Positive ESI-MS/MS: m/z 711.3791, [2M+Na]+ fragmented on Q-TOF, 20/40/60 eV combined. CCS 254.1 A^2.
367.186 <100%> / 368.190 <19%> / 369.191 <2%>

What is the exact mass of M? 344.1961
Assigned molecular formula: C17H24N6O2
